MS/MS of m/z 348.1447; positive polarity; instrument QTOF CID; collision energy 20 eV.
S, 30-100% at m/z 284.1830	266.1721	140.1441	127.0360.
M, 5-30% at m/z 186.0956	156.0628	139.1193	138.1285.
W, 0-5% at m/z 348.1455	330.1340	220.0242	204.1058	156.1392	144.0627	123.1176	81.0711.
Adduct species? [M+H]+. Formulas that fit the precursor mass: C11H18F5N5O2 (-1.9 ppm), C16H23F2NO3S (+2.2 ppm), C19H17N5O2 (-2.3 ppm), C10H26ClN5O4S (-5.7 ppm); 65 CHNOPSFCl formulas within 10 ppm. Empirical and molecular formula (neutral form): C16H23F2NO3S. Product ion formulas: 140.1441 C9H18N+; 138.1285 C9H16N+; 127.0360 C7H5F2+. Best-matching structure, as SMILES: O=S(=O)(Cc1c(F)cccc1F)NCC1(CCO)CCCCC1.
